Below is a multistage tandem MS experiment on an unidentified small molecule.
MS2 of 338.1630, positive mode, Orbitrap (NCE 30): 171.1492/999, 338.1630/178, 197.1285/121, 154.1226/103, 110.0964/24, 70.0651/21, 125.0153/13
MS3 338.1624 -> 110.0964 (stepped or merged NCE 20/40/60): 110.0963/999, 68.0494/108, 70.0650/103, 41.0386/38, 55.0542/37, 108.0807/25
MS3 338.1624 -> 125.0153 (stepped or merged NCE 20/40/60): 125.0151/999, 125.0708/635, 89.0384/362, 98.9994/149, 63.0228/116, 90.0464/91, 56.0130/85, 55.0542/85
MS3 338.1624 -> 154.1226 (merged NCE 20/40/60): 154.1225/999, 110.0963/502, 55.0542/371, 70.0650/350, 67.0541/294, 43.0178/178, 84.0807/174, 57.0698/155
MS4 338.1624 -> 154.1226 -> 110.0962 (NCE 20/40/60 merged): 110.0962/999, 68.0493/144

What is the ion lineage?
C17H25ClN3O2+ -(C10H13ClN2O2)-> C7H12N+
C17H25ClN3O2+ -(C10H19N3O2)-> C7H6Cl+
C17H25ClN3O2+ -(C8H9ClN2O)-> C9H16NO+ -(C2H4O)-> C7H12N+
By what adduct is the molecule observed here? [M+H]+
Empirical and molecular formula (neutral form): C17H24ClN3O2
Compound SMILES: O=C(NCc1ccc(Cl)cc1)NC1CCN(C2CCOCC2)C1
